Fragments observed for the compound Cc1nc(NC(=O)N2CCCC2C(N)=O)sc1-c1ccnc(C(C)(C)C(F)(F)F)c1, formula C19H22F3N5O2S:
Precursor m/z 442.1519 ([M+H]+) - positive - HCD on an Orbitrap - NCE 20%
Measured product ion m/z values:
Abundant, >30% at m/z 115.086 [C5H11N2O+].
Less abundant, 5-30% at m/z 70.065 [C4H8N+] / 328.073 [C14H13F3N3OS+].
